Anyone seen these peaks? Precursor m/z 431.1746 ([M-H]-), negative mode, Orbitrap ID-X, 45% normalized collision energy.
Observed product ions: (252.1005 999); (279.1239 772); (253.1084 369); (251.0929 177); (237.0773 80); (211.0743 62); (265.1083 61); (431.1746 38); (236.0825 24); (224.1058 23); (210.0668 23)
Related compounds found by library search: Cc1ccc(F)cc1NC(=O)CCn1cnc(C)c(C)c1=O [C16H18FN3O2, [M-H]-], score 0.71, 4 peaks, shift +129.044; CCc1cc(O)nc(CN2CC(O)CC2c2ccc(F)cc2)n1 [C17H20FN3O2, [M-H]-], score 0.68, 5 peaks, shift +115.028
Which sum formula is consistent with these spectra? C21H28N4O4S
Please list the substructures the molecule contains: sulfone; methoxy; benzene ring; pyridine; pyrazole
Identify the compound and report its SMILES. COCCOc1cc2nccc(Nc3n[nH]c(C)c3C)c2cc1S(=O)(=O)C(C)(C)C
Identify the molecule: RIP2 kinase inhibitor 2
